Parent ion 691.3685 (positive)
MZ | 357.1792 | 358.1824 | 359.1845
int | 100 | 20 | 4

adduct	[2M+Na]+
neutral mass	334.1893
formula	C18H26N2O4
precursor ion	C36H52N4NaO8+
instrument	Bruker timsTOF Pro 2
collision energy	20 eV
ccs	261.4
